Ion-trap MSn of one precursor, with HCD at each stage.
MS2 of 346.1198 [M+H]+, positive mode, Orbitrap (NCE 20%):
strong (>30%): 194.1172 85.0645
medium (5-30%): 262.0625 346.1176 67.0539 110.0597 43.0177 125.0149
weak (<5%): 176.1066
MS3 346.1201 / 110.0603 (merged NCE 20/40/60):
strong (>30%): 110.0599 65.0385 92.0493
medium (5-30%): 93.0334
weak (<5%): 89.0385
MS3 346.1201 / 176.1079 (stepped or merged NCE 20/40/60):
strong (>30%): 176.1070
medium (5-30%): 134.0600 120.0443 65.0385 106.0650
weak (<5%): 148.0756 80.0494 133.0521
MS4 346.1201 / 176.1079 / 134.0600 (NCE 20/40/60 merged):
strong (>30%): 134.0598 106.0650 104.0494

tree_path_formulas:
C19H21ClNO3+, minus C13H13ClO2 gives C6H8NO+
C19H21ClNO3+, minus C8H7ClO2 gives C11H14NO+, minus C3H6 gives C8H8NO+
- Provide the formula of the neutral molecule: C19H20ClNO3
- Candidate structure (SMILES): O=C(Cc1ccc(Cl)cc1)Nc1ccccc1OCC1CCCO1
